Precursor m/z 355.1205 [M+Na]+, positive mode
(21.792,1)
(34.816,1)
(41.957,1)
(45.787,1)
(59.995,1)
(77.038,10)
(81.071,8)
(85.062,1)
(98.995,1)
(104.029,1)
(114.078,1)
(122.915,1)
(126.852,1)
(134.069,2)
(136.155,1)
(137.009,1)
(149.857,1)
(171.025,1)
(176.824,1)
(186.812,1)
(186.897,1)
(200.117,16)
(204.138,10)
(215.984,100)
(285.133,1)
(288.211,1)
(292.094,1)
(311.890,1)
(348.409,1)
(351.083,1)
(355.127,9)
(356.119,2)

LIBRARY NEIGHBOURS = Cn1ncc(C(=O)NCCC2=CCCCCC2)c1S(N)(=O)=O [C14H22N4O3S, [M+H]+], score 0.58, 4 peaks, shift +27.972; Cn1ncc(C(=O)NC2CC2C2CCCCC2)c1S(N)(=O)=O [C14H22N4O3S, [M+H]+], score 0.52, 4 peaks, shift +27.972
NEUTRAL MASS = 332.1307
FORMULA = C16H20N4O2S
FRAGMENTS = 215.984 C7H3N3NaO2S+, 81.071 C6H9+, 77.038 C6H5+
SMILES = C1CCCC2CC(C)N(C(=O)Nc3nnc(-c4ccco4)s3)C12
INSTRUMENT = Bruker timsTOF Pro 2
COLLISION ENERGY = 40 eV
CCS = 192.1
